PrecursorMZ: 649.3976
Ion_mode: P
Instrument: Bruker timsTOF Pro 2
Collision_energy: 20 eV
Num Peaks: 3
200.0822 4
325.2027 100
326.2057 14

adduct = [2M+H]+
neutral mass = 324.1950
formula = C19H24N4O
fragments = 325.2027 C19H25N4O+, 200.0822 C11H10N3O+
smiles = Cn1cc(Nc2cccc(C(=O)N(C3CCCC3)C3CC3)c2)cn1
